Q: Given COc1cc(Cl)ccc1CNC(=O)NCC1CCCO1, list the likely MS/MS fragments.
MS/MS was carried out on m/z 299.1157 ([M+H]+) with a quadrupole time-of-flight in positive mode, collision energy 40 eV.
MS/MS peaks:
strong (>30%): 85.0651 [C5H9O+] 102.0918 [C5H12NO+] 125.0157 [C7H6Cl+] 155.0263 [C8H8ClO+]
medium (5-30%): 67.0546 [C5H7+] 84.0810 [C5H10N+] 89.0388 [C7H5+] 91.0547 [C7H7+]
weak (<5%): 99.0001 [C5H4Cl+] 153.0216 [C7H6ClN2+]
Collision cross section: 168.1
